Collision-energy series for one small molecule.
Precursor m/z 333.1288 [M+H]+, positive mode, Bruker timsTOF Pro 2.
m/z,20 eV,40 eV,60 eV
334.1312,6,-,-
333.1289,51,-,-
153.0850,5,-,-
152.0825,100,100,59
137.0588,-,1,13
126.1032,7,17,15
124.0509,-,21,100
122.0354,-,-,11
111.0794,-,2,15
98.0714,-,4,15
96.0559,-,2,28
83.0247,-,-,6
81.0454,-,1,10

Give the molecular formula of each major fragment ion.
126.1032 C6H12N3+, 124.0509 C5H6N3O+, 122.0354 C5H4N3O+, 98.0714 C4H8N3+, 96.0559 C4H6N3+
Elemental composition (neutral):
C12H15F3N6O2
Structure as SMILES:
C(=O)(Nc1cc(CC)nn1C)NC(C)c1nc(C(F)(F)F)no1
Identify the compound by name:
3-(3-ethyl-1-methyl-1H-pyrazol-5-yl)-1-{1-[3-(trifluoromethyl)-1,2,4-oxadiazol-5-yl]ethyl}urea
